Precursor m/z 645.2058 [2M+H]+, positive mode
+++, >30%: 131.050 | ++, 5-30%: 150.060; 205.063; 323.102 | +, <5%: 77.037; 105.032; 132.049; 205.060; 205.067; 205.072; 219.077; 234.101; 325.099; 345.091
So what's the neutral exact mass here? 322.0987. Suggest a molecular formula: C15H18N2O4S. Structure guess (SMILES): C(=O)(NCc1cc2ccccc2o1)NCC1CCS(=O)(=O)C1. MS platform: Bruker timsTOF Pro 2. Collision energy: 40 eV. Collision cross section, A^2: 236.4.
